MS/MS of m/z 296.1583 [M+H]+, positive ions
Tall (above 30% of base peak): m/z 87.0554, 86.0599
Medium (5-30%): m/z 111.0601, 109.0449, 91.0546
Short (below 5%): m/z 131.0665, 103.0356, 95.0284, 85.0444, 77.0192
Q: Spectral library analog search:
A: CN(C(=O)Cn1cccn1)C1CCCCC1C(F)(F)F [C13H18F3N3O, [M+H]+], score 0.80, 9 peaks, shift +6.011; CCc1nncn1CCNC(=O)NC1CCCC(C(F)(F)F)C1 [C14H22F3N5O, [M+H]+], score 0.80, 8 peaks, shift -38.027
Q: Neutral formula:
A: C12H20F3N3O2
Q: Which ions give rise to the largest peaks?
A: 131.0665 C7H9F2+, 111.0601 C7H8F+, 109.0449 C7H6F+, 103.0356 C5H5F2+, 87.0554 C3H7N2O+, 86.0599 C4H8NO+, 77.0192 C3H3F2+
Q: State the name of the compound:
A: N-(2-{[(1-cyclopentyl-2,2,2-trifluoroethyl)carbamoyl]amino}ethyl)acetamide
Q: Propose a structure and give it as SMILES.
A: FC(F)(F)C(NC(=O)NCCNC(C)=O)C1CCCC1
Q: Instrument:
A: Bruker timsTOF Pro 2
Q: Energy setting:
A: 60 eV
Q: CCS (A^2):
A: 166.7
